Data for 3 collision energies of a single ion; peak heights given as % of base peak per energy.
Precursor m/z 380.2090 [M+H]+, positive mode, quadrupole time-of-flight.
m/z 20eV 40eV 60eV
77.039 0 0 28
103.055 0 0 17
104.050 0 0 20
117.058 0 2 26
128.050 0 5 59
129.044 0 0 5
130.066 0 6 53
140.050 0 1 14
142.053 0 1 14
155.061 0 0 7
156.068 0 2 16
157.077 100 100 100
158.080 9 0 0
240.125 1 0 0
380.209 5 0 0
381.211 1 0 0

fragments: 157.077 C10H9N2+; 156.068 C10H8N2+; 142.053 C9H6N2+; 140.050 C10H6N+; 128.050 C9H6N+; 77.039 C6H5+
formula: C21H25N5O2
smiles: CC(C(=O)Nc1ccnn1Cc1cnn(-c2ccccc2)c1)C1CCOCC1
